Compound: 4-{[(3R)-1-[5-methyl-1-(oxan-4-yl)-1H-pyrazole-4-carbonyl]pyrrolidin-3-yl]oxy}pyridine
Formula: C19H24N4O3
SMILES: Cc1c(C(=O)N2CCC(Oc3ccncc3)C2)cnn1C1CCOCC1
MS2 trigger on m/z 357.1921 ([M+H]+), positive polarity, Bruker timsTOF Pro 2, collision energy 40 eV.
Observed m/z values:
strong (>30%): 96.045 109.040 193.098
medium (5-30%): 178.098 262.156
weak (<5%): 163.087 206.130 234.124
